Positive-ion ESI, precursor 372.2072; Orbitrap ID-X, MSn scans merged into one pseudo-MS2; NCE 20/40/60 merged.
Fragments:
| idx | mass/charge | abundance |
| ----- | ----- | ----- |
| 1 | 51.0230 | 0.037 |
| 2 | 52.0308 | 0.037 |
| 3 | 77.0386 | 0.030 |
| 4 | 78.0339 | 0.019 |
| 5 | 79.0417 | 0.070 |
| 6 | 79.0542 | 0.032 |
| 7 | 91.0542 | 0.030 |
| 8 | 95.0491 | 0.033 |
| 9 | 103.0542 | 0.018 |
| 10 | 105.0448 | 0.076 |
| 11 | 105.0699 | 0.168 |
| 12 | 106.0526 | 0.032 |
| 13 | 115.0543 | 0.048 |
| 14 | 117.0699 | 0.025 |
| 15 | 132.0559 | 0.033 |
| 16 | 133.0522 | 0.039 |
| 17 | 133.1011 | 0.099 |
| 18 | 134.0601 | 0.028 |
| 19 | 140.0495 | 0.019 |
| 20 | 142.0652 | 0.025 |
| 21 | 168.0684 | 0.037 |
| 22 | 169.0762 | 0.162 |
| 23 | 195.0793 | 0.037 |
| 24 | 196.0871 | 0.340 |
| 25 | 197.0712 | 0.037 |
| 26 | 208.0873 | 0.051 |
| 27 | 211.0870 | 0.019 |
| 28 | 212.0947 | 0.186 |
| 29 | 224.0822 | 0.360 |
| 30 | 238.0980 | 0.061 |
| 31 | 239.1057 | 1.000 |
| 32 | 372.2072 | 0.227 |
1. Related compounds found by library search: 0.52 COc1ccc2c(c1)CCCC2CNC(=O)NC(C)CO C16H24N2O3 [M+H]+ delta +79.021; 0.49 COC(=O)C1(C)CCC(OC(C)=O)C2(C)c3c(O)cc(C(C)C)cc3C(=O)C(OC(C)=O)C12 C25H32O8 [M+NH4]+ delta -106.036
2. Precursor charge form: [M+H]+
3. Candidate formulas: C24H25N3O (+0.4 ppm), C15H34ClN3O3S (-2.7 ppm), C19H25F4N3 (+3.9 ppm); 26 CHNOPSFCl formulas within 5 ppm
4. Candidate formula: C24H25N3O
5. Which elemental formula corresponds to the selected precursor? C24H26N3O+
6. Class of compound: Phenylbenzimidazoles
7. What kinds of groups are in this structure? methoxy; aniline nitrogen; benzene ring; imidazole
8. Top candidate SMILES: COc1ccc(-n2cnc3cc(NCc4ccc(C(C)C)cc4)ccc32)cc1
